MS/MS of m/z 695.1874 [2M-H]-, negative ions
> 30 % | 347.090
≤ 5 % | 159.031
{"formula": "C17H12N6O3", "rdbe": "15", "groups": "carboxylic acid; amide; benzene ring; pyrazole", "smiles": "n1c(C(=O)O)cc(C(=O)Nc2ccc3[nH]nnc3c2)n1-c1ccccc1", "instrument": "Bruker timsTOF Pro 2", "collision_energy": "20 eV", "ccs": "247.3"}
